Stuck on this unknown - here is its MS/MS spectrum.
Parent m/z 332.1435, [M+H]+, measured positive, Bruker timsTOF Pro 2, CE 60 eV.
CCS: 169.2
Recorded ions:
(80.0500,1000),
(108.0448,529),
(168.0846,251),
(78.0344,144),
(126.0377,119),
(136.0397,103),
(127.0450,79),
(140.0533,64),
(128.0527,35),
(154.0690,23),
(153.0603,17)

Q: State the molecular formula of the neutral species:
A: C17H21N3O2S
Q: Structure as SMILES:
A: CCc1csc(C2CCCN(C(=O)Cn3ccccc3=O)C2)n1
